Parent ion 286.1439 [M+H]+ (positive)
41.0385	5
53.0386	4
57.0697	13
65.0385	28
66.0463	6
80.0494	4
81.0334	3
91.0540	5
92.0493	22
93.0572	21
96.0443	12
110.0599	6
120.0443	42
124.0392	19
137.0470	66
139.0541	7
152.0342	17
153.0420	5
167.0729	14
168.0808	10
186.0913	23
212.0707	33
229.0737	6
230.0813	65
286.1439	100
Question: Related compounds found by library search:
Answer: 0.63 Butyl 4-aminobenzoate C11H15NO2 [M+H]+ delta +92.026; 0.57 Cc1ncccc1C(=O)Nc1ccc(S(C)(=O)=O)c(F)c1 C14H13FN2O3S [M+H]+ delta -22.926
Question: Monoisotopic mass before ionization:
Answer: 285.1365
Question: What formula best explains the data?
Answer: C17H19NO3
Question: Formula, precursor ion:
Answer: C17H20NO3+
Question: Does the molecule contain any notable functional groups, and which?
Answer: carboxylic acid, aniline nitrogen, benzene ring
Question: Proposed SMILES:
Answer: CCCCNc1cc(C(=O)O)ccc1Oc1ccccc1
Question: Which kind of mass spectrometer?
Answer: Orbitrap ID-X, MSn scans merged into one pseudo-MS2
Question: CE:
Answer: NCE 20/30/40/60 merged
